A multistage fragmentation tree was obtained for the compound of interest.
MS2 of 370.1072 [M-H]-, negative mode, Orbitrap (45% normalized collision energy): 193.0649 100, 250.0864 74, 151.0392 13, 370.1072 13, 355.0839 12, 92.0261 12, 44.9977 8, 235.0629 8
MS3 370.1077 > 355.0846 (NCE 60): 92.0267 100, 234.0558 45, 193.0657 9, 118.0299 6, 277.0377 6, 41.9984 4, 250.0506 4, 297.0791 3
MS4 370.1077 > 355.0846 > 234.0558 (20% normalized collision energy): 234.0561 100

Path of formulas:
C23H16NO4- -(CH3)-> C22H13NO4- -(C7H5O2)-> C15H8NO2-
Molecular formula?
C23H17NO4
Give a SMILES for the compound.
COc1cccc(C(=O)Nc2oc3ccccc3c(=O)c2-c2ccccc2)c1
